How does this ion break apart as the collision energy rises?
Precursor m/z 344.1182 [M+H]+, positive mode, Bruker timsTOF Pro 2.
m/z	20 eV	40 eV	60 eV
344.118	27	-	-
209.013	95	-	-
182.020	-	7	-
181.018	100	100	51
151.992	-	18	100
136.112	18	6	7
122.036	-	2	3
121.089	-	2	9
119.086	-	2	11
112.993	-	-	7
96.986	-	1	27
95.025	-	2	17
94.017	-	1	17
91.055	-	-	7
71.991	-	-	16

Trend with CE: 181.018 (C6H5N4OS+) dominant early, 151.992 (C5H2N3OS+) dominant late.
Question: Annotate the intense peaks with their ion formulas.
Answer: 209.013 C7H5N4O2S+; 181.018 C6H5N4OS+; 151.992 C5H2N3OS+; 136.112 C9H14N+; 119.086 C9H11+; 96.986 C3HN2S+
Question: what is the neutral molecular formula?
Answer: C16H17N5O2S
Question: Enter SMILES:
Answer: Cc1cc(C)c(NC(=O)CNc2nnc(-c3ccon3)s2)c(C)c1
Question: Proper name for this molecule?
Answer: 2-{[5-(1,2-oxazol-3-yl)-1,3,4-thiadiazol-2-yl]amino}-N-(2,4,6-trimethylphenyl)acetamide
